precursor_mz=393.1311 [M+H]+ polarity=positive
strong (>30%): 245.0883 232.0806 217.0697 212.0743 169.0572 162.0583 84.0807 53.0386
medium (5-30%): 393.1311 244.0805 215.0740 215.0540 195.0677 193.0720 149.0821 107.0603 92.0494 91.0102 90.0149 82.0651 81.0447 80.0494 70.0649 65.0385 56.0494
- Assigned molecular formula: C14H19F3N6O2S
- Write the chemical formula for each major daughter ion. 232.0806 C8H9F3N5+; 217.0697 C8H8F3N4+; 212.0743 C8H8F2N5+; 162.0583 C6H12NO2S+; 84.0807 C5H10N+
- Molecular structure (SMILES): Cc1c(NCC2CCCN2S(C)(=O)=O)nn2c(C(F)(F)F)nnc2c1C
- MS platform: Orbitrap ID-X, MSn scans merged into one pseudo-MS2
- Which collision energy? merged NCE 20/40/45/60
